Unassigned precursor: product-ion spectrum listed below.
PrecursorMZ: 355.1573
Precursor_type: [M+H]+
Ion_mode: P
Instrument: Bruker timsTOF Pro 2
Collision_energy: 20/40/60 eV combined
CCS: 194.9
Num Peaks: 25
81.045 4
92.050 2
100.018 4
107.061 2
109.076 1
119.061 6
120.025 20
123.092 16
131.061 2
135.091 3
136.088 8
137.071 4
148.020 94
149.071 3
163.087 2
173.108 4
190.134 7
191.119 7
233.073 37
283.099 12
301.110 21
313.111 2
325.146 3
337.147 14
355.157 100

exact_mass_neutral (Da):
354.1492
Composition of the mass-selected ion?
C19H20FN4O2+
Base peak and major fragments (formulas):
301.110 C15H14FN4O2+; 233.073 C12H10FN2O2+; 148.020 C8H3FNO+; 123.092 C7H11N2+; 120.025 C7H3FN+
Identify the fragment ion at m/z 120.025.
C7H3FN+
The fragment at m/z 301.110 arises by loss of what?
C4H6
Elemental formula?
C19H19FN4O2
How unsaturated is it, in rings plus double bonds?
12
Which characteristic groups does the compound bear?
amide; nitrile; benzene ring; pyrazole; aryl fluoride
Deduced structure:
Fc1ccc(C(=O)NC2CCOC2c2cnn(CC3CC3)c2)cc1C#N
Assigned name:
3-cyano-N-[(2R,3S)-2-[1-(cyclopropylmethyl)-1H-pyrazol-4-yl]oxolan-3-yl]-4-fluorobenzamide
